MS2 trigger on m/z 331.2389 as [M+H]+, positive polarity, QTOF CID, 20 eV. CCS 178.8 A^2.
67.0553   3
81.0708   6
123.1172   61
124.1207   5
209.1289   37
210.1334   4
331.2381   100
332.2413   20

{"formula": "C20H30N2O2", "fragments": "209.1289 C11H17N2O2+, 123.1172 C9H15+, 81.0708 C6H9+", "smiles": "O(CC1CCOC1)c1cnccc1CNC1C2CCCC2C1(C)C"}
